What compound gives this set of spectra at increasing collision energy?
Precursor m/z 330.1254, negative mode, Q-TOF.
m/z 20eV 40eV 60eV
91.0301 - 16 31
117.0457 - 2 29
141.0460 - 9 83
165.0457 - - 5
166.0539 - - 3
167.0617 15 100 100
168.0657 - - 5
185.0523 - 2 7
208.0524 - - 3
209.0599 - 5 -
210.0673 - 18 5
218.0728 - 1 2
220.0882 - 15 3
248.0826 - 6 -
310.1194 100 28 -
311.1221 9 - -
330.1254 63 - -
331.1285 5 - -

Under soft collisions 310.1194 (C17H16N3O3-) leads; under hard collisions 167.0617 (C11H7N2-) leads.
Q: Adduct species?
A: [M-H]-
Q: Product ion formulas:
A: 310.1194 C17H16N3O3-, 220.0882 C14H10N3-, 210.0673 C12H8N3O-, 167.0617 C11H7N2-, 141.0460 C9H5N2-, 117.0457 C7H5N2-, 91.0301 C5H3N2-
Q: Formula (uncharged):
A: C17H18FN3O3
Q: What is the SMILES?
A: O=C(NCC1COCCO1)c1cccnc1Nc1ccccc1F
